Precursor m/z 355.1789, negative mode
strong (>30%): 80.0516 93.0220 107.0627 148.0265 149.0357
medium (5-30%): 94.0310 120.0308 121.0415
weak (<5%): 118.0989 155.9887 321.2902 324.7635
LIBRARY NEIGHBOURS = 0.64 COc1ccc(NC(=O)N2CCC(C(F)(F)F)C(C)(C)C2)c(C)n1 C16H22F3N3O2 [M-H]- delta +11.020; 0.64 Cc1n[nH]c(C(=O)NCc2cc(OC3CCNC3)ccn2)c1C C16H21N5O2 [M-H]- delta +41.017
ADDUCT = [M-H]-
NEUTRAL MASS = 356.1848
FORMULA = C19H24N4O3
PRECURSOR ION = C19H23N4O3-
NAME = rac-(5R,7S)-N-[(4-cyclobutoxypyridin-2-yl)methyl]-5,7-dimethyl-1H,4H,5H,7H-pyrano[3,4-c]pyrazole-3-carboxamide
SMILES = CC1Cc2c(C(=O)NCc3cc(OC4CCC4)ccn3)n[nH]c2C(C)O1
INSTRUMENT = Bruker timsTOF Pro 2
COLLISION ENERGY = 60 eV
CCS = 202.1
